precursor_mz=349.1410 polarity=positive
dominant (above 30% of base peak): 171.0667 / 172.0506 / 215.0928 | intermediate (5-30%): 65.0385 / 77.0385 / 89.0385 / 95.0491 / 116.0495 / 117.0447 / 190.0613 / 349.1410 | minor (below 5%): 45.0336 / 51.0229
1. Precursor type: [M+H]+
2. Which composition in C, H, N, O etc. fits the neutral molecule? C18H16N6O2
3. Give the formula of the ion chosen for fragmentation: C18H17N6O2+
4. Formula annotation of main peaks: 215.0928 C11H11N4O+; 172.0506 C9H6N3O+; 171.0667 C9H7N4+; 117.0447 C7H5N2+; 77.0385 C6H5+
5. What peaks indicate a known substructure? 77.0385 = phenyl
6. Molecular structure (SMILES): c1ccccc1-n1ncc(C(=O)NCCn2cc(-c3ccco3)cn2)n1
7. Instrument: Orbitrap ID-X, MSn scans merged into one pseudo-MS2
8. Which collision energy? merged NCE 20/30/40/60
